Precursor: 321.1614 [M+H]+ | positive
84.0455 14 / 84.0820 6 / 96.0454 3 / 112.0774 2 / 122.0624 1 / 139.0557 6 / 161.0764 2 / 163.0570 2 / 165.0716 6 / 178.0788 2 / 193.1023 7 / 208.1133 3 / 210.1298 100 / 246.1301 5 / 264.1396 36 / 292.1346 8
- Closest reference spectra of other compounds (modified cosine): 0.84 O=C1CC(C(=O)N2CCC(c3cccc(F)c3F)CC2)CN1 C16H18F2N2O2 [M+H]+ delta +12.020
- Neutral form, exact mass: 320.1536
- Formula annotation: C17H21FN2O3
- Which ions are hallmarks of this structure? 84.0820 = tetrahydropyridinium (piperidine type)
- How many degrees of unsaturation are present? 8
- Compound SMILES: C1(C(=O)N2CCC(c3cccc(OC)c3F)CC2)CNC(=O)C1
- Instrument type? Bruker timsTOF Pro 2
- CE: 40 eV
- CCS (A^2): 172.9
